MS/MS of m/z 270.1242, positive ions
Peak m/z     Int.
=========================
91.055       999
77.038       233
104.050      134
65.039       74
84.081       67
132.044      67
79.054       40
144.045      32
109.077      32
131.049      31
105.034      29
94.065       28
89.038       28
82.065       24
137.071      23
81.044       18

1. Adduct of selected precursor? [M+H-CH3OH]+
2. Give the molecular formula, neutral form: C16H19N3O3
3. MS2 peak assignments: 104.050 C7H6N+, 91.055 C7H7+, 84.081 C5H10N+, 77.038 C6H5+, 65.039 C5H5+
4. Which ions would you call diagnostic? 91.055 = benzyl/tropylium, 84.081 = tetrahydropyridinium (piperidine type), 77.038 = phenyl
5. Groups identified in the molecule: amide; methoxy; benzene ring; piperidine
6. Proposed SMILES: COC(C(=O)N1CCCCC1c1ncon1)c1ccccc1
7. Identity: 2-methoxy-1-[2-(1,2,4-oxadiazol-3-yl)piperidin-1-yl]-2-phenylethan-1-one
8. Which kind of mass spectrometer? Bruker timsTOF Pro 2
9. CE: 60 eV
10. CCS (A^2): 158.4
